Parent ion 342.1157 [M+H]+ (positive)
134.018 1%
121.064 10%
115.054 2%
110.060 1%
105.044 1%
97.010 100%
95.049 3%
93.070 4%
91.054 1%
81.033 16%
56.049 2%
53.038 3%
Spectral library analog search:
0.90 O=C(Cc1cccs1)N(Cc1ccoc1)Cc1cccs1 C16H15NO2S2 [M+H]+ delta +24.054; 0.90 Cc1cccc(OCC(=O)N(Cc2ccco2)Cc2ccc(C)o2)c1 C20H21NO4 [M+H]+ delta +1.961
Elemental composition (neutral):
C19H19NO3S
Peak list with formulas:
121.064 C8H9O+, 97.010 C5H5S+, 93.070 C7H9+, 81.033 C5H5O+, 53.038 C4H5+
Putative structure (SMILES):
CC(Oc1ccccc1)C(=O)N(Cc1ccoc1)Cc1cccs1
MS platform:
Orbitrap ID-X
Which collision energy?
60% (normalized)
